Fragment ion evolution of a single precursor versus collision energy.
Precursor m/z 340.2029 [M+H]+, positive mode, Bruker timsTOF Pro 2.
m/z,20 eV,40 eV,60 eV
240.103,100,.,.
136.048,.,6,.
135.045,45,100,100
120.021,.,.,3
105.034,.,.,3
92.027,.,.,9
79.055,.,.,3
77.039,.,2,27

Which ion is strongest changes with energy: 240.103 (C15H14NO2+) at the low end, 135.045 (C8H7O2+) at the high end.
1. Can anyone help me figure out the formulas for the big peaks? 240.103 C15H14NO2+; 135.045 C8H7O2+; 77.039 C6H5+
2. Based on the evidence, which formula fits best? C20H25N3O2
3. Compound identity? 2-methoxy-N-{4-[(4-methylpiperazin-1-yl)methyl]phenyl}benzamide
4. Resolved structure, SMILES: COc1ccccc1C(=O)Nc1ccc(CN2CCN(C)CC2)cc1
